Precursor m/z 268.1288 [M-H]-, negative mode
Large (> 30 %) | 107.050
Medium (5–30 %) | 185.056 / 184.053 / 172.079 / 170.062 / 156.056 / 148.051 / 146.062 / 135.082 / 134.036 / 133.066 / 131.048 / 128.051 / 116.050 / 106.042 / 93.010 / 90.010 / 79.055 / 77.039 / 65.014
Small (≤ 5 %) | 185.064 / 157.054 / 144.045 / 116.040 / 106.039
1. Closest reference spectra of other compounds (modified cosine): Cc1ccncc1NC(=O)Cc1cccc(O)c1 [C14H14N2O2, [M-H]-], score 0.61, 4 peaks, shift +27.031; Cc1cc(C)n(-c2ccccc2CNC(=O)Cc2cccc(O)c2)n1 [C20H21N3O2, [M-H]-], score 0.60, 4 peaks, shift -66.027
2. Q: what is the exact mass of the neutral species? 269.1340
3. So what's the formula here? C13H17F2N3O
4. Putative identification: N-[3-(difluoromethyl)-5-methyl-1H-pyrazol-4-yl]bicyclo[4.1.0]heptane-7-carboxamide
5. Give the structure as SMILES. Cc1[nH]nc(C(F)F)c1NC(=O)C1C2CCCCC21
6. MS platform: Bruker timsTOF Pro 2
7. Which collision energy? 60 eV
8. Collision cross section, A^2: 172.1
